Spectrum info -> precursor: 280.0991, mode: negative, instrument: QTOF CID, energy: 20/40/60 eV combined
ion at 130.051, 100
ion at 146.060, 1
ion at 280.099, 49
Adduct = [M-H]-
Neutral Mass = 281.1063
Formula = C14H16FNO4
Smiles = O=C(O)C1CN(C(=O)CCc2ccccc2F)CCO1
